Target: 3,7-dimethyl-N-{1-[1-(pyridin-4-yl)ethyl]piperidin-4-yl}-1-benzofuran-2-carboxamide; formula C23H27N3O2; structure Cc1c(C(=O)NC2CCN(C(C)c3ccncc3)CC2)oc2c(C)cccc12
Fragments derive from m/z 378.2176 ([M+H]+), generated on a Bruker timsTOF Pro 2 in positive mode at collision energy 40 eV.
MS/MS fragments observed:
> {80.0501, 98}
> {84.0813, 133}
> {94.0657, 36}
> {106.0659, 793}
> {110.0971, 77}
> {173.0610, 1000}
> {189.1396, 336}
> {190.0872, 37}
> {242.1190, 272}
> {256.1342, 80}
> {273.1603, 25}
> {299.1766, 92}
> {363.1953, 42}
> {378.2193, 56}
CCS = 198.2
